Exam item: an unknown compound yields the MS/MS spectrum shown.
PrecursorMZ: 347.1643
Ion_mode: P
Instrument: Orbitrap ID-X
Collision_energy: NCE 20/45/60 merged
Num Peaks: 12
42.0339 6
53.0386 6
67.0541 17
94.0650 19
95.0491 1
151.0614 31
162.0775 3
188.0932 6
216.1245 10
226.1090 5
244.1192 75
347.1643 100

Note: [M+H]+ assumed; M = 347.1643 - 1.0073 = 346.1570 Da.
Of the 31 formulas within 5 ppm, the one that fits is C16H22N6OS (-1.6 ppm, RDBE 9).
How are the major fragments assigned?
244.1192 C12H14N5O+, loss of C4H9NS
216.1245 C11H14N5+, loss of C5H9NOS
188.0932 C9H10N5+, loss of C7H13NOS
94.0650 C6H8N+, loss of C10H15N5OS
67.0541 C5H7+, loss of C11H16N6OS
53.0386 C4H5+, loss of C12H18N6OS
42.0339 C2H4N+, loss of C14H19N5OS
Pretty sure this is 4-(1-{1-methyl-1H-pyrazolo[3,4-d]pyrimidin-4-yl}piperidine-3-carbonyl)thiomorpholine, C16H22N6OS, SMILES Cn1ncc2c(N3CCCC(C(=O)N4CCSCC4)C3)ncnc21.
